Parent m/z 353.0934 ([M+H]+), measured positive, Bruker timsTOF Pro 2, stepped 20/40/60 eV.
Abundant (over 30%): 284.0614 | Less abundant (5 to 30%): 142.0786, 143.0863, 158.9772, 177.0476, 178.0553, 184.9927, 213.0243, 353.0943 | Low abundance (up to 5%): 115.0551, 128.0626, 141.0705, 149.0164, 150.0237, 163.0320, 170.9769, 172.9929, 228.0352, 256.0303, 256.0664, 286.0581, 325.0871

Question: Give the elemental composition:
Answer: C16H18Cl2N4O
Question: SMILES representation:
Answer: c1cc(Cl)c(C2CCN(C(=O)CCn3ccnn3)CC2)c(Cl)c1
